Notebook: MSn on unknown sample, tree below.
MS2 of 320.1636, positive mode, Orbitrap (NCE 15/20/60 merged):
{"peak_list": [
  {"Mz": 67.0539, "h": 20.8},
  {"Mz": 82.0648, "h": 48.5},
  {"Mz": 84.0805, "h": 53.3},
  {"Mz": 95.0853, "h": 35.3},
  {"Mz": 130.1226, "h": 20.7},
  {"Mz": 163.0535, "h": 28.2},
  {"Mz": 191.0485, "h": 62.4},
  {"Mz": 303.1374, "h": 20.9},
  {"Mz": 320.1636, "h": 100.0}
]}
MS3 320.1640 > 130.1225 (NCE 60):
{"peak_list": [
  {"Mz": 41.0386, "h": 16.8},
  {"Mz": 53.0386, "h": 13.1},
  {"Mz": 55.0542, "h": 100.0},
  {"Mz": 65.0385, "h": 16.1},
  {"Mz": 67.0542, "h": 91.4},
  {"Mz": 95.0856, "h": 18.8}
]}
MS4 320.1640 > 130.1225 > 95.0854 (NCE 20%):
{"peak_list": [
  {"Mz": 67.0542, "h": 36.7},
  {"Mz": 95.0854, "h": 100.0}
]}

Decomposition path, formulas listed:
C13H26N3O4S+ -(C6H10N2O3S)-> C7H16NO+ -(H5NO)-> C7H11+
1. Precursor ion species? [M+H]+
2. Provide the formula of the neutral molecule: C13H25N3O4S
3. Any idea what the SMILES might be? NS(=O)(=O)N1CCC(C(=O)NC2CCC(CO)CC2)CC1
